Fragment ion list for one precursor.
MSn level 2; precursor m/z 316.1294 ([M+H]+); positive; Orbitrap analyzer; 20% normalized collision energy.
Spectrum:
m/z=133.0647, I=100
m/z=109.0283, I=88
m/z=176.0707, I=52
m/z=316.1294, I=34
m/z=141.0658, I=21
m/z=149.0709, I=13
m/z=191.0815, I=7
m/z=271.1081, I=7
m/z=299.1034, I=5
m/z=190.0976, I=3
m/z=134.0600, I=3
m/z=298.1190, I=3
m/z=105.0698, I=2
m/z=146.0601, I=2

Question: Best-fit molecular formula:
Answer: C16H17N3O4
Question: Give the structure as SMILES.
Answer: CC(=NNC(=O)c1ccoc1C)c1ccccc1OCC(N)=O
